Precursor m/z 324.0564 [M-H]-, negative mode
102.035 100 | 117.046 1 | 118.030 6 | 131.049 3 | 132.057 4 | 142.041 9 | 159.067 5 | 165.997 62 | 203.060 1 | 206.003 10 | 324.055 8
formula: C15H11N5O2S
rdbe: 13
smiles: N#Cc1cccc(S(=O)(=O)Nc2ncn(-c3ccccc3)n2)c1
instrument: Bruker timsTOF Pro 2
collision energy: 40 eV
ccs: 173.8
